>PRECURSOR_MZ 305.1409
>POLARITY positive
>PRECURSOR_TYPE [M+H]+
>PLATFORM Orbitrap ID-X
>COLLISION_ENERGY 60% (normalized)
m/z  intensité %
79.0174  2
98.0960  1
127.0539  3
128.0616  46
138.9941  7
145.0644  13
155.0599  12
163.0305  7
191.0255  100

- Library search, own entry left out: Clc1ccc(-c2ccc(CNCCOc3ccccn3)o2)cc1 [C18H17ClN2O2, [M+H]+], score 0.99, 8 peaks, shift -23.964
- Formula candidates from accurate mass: C15H17FN4O2 (+0.2 ppm), C16H21N2O2P (-1.5 ppm), C8H17FN10S (-2.0 ppm), C17H21ClN2O (-2.0 ppm); 16 CHNOPSFCl formulas within 5 ppm
- Give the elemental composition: C17H21ClN2O
- Elucidated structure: Clc1cccc(-c2ccc(CNCC3CCNCC3)o2)c1
